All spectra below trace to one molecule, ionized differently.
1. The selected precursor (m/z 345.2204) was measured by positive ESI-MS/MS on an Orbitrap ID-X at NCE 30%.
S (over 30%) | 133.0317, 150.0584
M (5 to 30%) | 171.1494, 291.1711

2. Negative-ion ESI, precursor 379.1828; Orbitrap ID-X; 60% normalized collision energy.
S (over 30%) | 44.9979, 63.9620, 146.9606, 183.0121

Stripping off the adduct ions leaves 344.2131 from 345.2204 as [M+H]+; 344.2134 from 379.1828 as [M+Cl]-.
{"formula": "C17H32N2O3S", "fragments": "from the [M+Cl]- precursor, 63.9620 O2S-", "smiles": "CCCCC1CCC(CNC(=O)NCC2CCS(=O)(=O)C2)CC1"}
